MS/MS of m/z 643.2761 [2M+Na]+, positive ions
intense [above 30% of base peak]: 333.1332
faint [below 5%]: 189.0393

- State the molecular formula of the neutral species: C17H18N4O2
- What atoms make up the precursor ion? C34H36N8NaO4+
- In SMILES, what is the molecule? Cc1ccc2c(c1)C(NC(=O)c1nccnc1C(N)=O)C(C)C2
- Instrument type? Bruker timsTOF Pro 2
- Energy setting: stepped 20/40/60 eV
- CCS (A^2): 246.9
